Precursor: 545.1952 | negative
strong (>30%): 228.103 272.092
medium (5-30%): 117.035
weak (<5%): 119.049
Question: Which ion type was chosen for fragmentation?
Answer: [2M-H]-
Question: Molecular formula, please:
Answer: C15H15NO4
Question: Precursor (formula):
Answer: C30H29N2O8-
Question: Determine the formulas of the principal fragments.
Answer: 272.092 C15H14NO4-, 228.103 C14H14NO2-, 117.035 C8H5O-
Question: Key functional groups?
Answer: carboxylic acid; amide; benzene ring; furan
Question: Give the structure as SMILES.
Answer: CC(NC(=O)C1CC1C(=O)O)c1cc2ccccc2o1
Question: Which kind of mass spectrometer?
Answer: Bruker timsTOF Pro 2
Question: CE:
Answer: 40 eV
Question: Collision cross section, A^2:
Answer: 227.7
